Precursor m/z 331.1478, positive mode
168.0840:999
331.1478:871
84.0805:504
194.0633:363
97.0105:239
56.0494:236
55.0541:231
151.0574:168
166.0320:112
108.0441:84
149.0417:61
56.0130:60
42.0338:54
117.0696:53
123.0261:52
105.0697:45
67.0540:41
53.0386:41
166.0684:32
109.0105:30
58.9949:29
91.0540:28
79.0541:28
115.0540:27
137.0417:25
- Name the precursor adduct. [M+H]+
- Formula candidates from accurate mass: C18H22N2O2S (+1.0 ppm), C14H25ClF2O4 (-1.3 ppm), C16H27O3PS (-4.0 ppm), C8H23FN8OS2 (-4.6 ppm); 30 CHNOPSFCl formulas within 5 ppm
- Give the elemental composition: C18H22N2O2S
- Deduce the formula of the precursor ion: C18H23N2O2S+
- Precursor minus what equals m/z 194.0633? C8H11NO
- Determine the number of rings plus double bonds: 9
- Predicted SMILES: c1cc(OCC)ccc1NC(=O)N1CCC(c2cccs2)CC1
- Which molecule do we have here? N-(4-ethoxyphenyl)-4-(thiophen-2-yl)piperidine-1-carboxamide
- MS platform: Orbitrap ID-X, MSn scans merged into one pseudo-MS2
- Energy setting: NCE 20/30/40/60 merged
